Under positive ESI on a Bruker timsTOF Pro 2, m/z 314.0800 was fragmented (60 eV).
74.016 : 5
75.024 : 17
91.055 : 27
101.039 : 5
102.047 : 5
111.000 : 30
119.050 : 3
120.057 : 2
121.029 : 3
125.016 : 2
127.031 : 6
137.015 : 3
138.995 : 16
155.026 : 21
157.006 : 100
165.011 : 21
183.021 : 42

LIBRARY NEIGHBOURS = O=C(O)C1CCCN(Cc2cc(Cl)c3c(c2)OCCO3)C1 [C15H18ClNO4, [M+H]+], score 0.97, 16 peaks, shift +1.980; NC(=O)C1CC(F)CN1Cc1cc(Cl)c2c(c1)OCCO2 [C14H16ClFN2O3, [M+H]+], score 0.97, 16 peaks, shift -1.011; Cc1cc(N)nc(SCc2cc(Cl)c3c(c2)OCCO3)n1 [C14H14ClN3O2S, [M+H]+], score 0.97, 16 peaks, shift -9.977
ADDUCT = [M+H]+
CANDIDATE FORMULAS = C11H17ClFNO6 (-0.4 ppm), C15H20ClNS2 (+0.5 ppm), C14H16ClNO5 (+3.3 ppm); 60 CHNOPSFCl formulas within 10 ppm
FORMULA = C14H16ClNO5
PRECURSOR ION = C14H17ClNO5+
FRAGMENTS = 183.021 C9H8ClO2+, 165.011 C9H6ClO+, 157.006 C7H6ClO2+, 111.000 C6H4Cl+, 91.055 C7H7+
GROUPS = carboxylic acid, amide, benzene ring, aryl chloride
SMILES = CC(C)(NC(=O)Cc1cc(Cl)c2c(c1)OCCO2)C(=O)O
